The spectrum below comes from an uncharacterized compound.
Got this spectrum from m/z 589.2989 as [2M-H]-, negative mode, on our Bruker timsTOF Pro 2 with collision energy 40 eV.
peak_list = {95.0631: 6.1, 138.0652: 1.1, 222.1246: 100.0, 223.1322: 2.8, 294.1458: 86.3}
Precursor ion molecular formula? C28H41N6O8-
Elemental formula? C14H21N3O4
Structure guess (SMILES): CCn1cc(C(=O)N(CCC(=O)O)CC2CCCO2)cn1
